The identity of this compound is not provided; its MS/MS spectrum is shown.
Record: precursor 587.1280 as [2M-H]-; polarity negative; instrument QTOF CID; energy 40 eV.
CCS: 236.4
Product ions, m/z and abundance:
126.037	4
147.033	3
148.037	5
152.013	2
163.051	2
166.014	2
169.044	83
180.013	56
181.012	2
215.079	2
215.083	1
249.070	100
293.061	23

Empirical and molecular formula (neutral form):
C13H14N2O4S
Proposed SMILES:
C(=O)(O)c1ccc(CNC(=O)c2cnc(C(C)C)s2)o1
